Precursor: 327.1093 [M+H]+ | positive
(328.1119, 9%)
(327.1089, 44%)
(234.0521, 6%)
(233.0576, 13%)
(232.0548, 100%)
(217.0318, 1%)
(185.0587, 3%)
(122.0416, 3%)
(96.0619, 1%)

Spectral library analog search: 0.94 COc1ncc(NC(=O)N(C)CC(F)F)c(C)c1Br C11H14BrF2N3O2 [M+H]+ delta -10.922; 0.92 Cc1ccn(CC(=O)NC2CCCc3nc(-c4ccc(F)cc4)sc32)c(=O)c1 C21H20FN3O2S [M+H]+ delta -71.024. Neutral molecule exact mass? 326.1013. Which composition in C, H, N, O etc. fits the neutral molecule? C14H16F2N4OS. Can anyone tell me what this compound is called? 3-(2,2-difluoroethyl)-3-methyl-1-[4-(methylsulfanyl)-1-phenyl-1H-pyrazol-5-yl]urea. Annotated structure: CSc1cnn(-c2ccccc2)c1NC(=O)N(C)CC(F)F. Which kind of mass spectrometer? Bruker timsTOF Pro 2. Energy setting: 20 eV. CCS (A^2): 168.5.
